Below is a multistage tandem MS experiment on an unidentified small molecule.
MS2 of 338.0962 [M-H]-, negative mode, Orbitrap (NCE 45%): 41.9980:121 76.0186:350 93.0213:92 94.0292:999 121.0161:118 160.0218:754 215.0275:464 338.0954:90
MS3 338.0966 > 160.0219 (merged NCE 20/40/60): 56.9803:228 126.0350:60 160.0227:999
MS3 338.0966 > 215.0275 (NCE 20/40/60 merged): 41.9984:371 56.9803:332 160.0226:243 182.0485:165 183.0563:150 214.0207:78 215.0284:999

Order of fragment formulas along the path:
C18H16N3O2S- -(C9H10N2O2)-> C9H6NS-
C18H16N3O2S- -(C7H9NO)-> C11H7N2OS-
Question: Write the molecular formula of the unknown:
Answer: C18H17N3O2S
Question: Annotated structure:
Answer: c1(C(=O)NCc2cncc(-c3cccs3)c2)ccc(OCC)nc1
